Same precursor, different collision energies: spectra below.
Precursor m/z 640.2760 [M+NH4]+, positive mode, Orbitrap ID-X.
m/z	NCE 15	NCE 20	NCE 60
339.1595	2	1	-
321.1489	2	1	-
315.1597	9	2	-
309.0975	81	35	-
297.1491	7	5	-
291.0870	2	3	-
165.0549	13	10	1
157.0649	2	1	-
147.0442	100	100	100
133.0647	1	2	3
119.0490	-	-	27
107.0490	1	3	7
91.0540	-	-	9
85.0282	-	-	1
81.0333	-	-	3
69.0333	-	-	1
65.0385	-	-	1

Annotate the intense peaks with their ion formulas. 309.0975 C15H17O7+; 165.0549 C9H9O3+; 147.0442 C9H7O2+; 119.0490 C8H7O+. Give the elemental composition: C34H38O11. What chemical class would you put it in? Linear diarylheptanoids. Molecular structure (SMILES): C(CC(=O)CC(CCc1ccc(O)cc1)OC1OC(COC(=O)C=Cc2ccc(O)cc2)C(O)C(O)C1O)c1ccc(O)cc1.
